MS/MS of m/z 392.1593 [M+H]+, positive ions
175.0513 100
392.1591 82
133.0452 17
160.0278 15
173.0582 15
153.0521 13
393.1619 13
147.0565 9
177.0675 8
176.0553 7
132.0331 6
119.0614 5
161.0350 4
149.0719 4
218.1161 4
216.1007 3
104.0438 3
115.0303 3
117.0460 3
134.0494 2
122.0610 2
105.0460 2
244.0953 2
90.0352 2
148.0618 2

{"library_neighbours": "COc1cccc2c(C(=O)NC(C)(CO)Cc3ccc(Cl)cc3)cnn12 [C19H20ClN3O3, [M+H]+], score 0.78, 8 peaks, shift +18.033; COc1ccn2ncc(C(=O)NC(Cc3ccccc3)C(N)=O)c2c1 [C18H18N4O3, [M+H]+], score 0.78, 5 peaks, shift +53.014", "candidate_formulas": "C20H20F3N3O2 (+3.2 ppm), C13H25F4N5S2 (+8.4 ppm), C19H26N3O2PS (+9.4 ppm); 112 CHNOPSFCl formulas within 10 ppm", "formula": "C20H20F3N3O2", "fragments": "218.1161 C11H15F3N+, 216.1007 C11H13F3N+, 177.0675 C9H9N2O2+, 175.0513 C9H7N2O2+, 173.0582 C9H8F3+, 133.0452 C9H6F+", "smiles": "CCN(CCc1ccc(C(F)(F)F)cc1)C(=O)c1cnn2c(OC)cccc12", "instrument": "Bruker timsTOF Pro 2", "collision_energy": "stepped 20/40/60 eV", "ccs": "180.3"}
